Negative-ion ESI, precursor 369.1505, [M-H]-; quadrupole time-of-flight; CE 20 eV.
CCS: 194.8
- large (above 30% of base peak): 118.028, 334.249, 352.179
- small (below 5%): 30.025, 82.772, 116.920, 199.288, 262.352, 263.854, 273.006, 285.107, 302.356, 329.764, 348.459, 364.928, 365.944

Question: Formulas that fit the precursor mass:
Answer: C18H22N6OS (+0.5 ppm), C16H27N4O2PS (-3.9 ppm), C19H23N4O2P (+5.2 ppm), C22H26O3S (-6.7 ppm); 84 CHNOPSFCl formulas within 10 ppm
Question: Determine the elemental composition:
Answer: C18H22N6OS
Question: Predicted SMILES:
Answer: CCc1cc2c(NCC3CC(=O)N(C)C3c3cnn(C)c3)ncnc2s1
